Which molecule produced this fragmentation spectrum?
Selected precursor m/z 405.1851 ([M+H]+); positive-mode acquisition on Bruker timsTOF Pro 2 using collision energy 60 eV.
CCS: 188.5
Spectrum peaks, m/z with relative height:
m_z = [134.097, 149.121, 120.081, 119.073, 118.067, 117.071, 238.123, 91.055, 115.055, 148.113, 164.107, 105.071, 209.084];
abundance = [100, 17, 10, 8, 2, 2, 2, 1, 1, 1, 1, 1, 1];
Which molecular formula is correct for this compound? C21H28N2O4S. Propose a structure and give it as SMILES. CCc1cccc(CC)c1NS(=O)(=O)c1cc(CCNC(C)=O)ccc1OC.
